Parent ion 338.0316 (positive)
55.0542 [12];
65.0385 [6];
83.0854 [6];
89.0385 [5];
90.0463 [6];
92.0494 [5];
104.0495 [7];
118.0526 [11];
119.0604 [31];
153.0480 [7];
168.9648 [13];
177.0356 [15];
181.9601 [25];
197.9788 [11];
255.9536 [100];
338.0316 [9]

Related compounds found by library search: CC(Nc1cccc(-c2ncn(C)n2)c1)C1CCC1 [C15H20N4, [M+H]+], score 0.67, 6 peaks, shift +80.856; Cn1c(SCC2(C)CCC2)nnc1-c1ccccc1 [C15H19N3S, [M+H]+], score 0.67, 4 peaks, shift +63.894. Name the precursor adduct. [M+H]+. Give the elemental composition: C14H16BrN3S. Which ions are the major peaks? 255.9536 C8H7BrN3S+; 177.0356 C8H7N3S+; 55.0542 C4H7+. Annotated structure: S=c1[nH]nc(-c2ccccc2Br)n1C1CCCCC1. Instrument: Orbitrap ID-X, MSn scans merged into one pseudo-MS2. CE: merged NCE 20/30/40/60.
